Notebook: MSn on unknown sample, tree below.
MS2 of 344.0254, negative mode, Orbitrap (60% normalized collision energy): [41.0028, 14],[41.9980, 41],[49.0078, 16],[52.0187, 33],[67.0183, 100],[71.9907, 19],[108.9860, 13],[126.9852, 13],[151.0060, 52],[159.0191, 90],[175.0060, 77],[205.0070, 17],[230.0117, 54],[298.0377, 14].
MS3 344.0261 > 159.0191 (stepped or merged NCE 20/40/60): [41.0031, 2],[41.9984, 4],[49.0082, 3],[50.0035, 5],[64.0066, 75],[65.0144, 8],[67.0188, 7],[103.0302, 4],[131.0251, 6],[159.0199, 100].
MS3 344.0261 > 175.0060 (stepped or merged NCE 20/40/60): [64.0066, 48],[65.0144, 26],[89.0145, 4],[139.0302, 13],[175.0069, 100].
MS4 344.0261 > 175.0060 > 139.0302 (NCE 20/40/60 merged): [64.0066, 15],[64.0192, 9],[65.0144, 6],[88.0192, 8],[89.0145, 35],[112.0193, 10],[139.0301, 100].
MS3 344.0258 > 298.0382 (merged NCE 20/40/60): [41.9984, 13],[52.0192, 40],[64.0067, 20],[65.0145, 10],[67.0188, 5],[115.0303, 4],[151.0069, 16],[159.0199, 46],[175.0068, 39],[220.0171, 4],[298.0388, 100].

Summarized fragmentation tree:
C16H11ClN3O2S- -(C8H8ClNS)-> C8H3N2O2-
C16H11ClN3O2S- -(C7H7NO2S)-> C9H4ClN2- -(ClH)-> C9H3N2-
C16H11ClN3O2S- -(CH2S)-> C15H9ClN3O2-
Give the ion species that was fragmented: [M-H]-. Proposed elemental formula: C16H12ClN3O2S. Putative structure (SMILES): c1ccc(Cl)cc1-n1nc2c(c1NC(=O)c1ccco1)CSC2.
